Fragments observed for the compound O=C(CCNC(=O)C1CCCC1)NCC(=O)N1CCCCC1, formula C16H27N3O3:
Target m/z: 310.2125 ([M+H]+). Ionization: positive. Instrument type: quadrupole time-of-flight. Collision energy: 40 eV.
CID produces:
69.0702:65 (C5H9+)|86.0967:100 (C5H12N+)|97.0651:73 (C6H9O+)|98.0969:33 (C6H12N+)|114.0920:49 (C6H12NO+)|126.0920:29 (C7H12NO+)|143.1188:58 (C7H15N2O+)|168.1027:67 (C9H14NO2+)
Collision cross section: 181.9
